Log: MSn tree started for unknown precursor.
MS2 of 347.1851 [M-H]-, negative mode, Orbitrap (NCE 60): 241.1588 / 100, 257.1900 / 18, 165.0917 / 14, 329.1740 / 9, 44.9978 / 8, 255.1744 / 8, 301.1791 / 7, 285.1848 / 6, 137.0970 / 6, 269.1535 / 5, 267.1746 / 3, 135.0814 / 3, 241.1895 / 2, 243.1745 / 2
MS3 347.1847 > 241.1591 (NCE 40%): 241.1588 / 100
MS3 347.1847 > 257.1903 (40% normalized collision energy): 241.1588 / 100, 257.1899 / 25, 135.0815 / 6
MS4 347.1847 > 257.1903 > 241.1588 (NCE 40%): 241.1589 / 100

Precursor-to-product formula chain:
C20H27O5- -(C3H6O4)-> C17H21O-
C20H27O5- -(C2H2O4)-> C18H25O- -(CH4)-> C17H21O-
Formula: C20H28O5
Smiles: C=C1CC2(C(=O)O)CC1CCC2C1(C)CCCC2(C)C(=O)OC(O)C21
